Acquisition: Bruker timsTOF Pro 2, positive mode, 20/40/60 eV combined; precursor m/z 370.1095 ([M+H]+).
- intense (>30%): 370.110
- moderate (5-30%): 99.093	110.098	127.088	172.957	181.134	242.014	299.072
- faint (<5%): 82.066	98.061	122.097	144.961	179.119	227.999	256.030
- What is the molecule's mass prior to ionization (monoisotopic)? 369.1011
- Determine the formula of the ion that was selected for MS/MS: C17H22Cl2N3O2+
- Molecular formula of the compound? C17H21Cl2N3O2
- Candidate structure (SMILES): CN1CCC(N2CCC(NC(=O)c3cc(Cl)cc(Cl)c3)CC2)C1=O
